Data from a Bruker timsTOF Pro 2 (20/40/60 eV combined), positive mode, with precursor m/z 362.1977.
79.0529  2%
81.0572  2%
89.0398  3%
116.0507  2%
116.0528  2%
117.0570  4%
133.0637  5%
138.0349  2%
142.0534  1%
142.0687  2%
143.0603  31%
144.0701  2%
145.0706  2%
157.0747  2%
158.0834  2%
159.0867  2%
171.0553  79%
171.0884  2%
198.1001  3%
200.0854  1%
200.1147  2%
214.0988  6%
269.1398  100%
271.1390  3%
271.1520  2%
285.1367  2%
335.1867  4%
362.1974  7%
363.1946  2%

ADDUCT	[M+H]+
NEUTRAL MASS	361.1903
FORMULA	C21H23N5O
FRAGMENTS	269.1398 C15H17N4O+; 214.0988 C12H12N3O+; 171.0553 C10H7N2O+; 143.0603 C9H7N2+; 117.0570 C8H7N+
SMILES	O=C(c1ccc(-n2ccnc2)cc1)N1CCN(CCc2ccncc2)CC1
NAME	1-[4-(1H-imidazol-1-yl)benzoyl]-4-[2-(pyridin-4-yl)ethyl]piperazine
